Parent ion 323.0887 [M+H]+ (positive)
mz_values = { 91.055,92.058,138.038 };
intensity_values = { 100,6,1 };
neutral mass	322.0810
candidate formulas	C9H17F3N2O5S (+1.2 ppm), C15H18N2O2S2 (+1.4 ppm), C11H18ClF3O5 (+6.0 ppm), C12H20Cl2N4S (+8.9 ppm); 84 CHNOPSFCl formulas within 10 ppm
formula	C15H18N2O2S2
fragments	91.055 C7H7+
diagnostic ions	91.055 = benzyl/tropylium
smiles	O=S(=O)(Cc1ccccc1)N1CCCCC1c1nccs1
instrument	Bruker timsTOF Pro 2
collision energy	60 eV
ccs	165.9
